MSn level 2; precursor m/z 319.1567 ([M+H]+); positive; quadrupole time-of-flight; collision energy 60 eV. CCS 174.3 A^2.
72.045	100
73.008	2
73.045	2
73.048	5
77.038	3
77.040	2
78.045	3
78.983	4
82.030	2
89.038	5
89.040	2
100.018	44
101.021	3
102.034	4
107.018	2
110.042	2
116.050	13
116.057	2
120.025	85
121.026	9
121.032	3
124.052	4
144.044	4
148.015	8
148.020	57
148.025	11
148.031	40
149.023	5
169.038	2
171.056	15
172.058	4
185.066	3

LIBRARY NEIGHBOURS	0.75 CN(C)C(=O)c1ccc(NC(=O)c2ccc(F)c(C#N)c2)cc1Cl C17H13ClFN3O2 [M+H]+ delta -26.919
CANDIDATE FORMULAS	C16H19FN4O2 (+0.7 ppm), C9H19FN10S (-1.5 ppm), C11H22F4N4S (-2.2 ppm), C11H20ClFN8 (+3.4 ppm); 39 CHNOPSFCl formulas within 10 ppm
FORMULA	C16H19FN4O2
RDBE	9
SMILES	CN(C)C(=O)NC1CCN(C(=O)c2ccc(F)c(C#N)c2)CC1
